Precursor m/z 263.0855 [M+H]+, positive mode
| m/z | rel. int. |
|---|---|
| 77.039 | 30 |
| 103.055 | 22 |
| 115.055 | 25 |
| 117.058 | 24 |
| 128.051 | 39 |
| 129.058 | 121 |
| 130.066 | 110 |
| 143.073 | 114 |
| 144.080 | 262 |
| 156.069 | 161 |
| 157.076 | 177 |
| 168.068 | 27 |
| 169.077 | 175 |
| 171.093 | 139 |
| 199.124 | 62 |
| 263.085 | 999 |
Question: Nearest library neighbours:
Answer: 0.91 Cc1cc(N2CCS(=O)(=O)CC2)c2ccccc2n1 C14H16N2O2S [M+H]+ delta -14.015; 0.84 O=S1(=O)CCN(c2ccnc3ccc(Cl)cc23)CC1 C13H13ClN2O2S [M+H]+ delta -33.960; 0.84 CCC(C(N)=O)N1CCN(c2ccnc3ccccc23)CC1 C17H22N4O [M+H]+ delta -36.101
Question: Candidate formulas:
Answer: C9H17ClF2O4 (-0.5 ppm), C13H14N2O2S (+2.4 ppm), C15H15ClO2 (+8.3 ppm); 33 CHNOPSFCl formulas within 10 ppm
Question: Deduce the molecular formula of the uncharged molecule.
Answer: C13H14N2O2S
Question: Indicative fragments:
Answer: 77.039 = phenyl
Question: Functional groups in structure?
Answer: sulfone; benzene ring; pyridine
Question: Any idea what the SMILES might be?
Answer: O=S1(=O)CCN(c2ccnc3ccccc23)CC1
Question: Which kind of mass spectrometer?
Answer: Bruker timsTOF Pro 2
Question: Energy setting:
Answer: 20/40/60 eV combined
Question: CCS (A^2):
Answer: 158.4
